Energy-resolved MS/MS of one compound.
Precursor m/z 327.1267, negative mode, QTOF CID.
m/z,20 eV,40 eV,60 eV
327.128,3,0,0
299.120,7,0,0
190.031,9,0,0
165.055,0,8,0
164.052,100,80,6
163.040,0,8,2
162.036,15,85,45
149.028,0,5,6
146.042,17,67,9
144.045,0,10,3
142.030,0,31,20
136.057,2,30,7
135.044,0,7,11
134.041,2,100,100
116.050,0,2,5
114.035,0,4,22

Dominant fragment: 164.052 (C9H7FNO-) at low energy, 134.041 (C8H5FN-) at high energy.
ADDUCT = [M-H]-
FORMULA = C17H17FN4O2
SMILES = C#CCCC1(CCNC(=O)CC2C(=O)Nc3c(F)cccc32)N=N1
NAME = N-{2-[3-(but-3-yn-1-yl)-3H-diazirin-3-yl]ethyl}-2-(7-fluoro-2-oxo-2,3-dihydro-1H-indol-3-yl)acetamide
